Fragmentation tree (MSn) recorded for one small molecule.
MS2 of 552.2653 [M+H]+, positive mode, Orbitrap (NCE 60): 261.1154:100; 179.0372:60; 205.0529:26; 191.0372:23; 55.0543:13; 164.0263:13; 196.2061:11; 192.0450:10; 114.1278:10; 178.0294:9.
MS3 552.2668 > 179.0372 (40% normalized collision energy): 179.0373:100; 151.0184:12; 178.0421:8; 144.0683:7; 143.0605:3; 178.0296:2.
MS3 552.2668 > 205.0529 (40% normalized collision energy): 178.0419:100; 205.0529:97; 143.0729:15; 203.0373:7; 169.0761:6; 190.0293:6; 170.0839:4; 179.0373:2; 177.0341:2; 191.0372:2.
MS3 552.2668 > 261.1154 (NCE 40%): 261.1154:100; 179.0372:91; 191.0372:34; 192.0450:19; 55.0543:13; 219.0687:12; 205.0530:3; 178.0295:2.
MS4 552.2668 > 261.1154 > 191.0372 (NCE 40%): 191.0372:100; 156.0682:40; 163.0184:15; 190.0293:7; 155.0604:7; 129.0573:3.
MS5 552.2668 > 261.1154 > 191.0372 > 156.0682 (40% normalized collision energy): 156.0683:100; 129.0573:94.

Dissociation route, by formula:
C31H40Cl2N5+ -(C22H32ClN3)-> C9H8ClN2+
C31H40Cl2N5+ -(C20H30ClN3)-> C11H10ClN2+
C31H40Cl2N5+ -(C16H22ClN3)-> C15H18ClN2+ -(C5H10)-> C10H8ClN2+ -(Cl)-> C10H8N2+
{"formula": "C31H39Cl2N5", "smiles": "CN(CCCCCCNc1ccnc2cc(Cl)ccc12)CCCCCCNc1ccnc2cc(Cl)ccc12"}
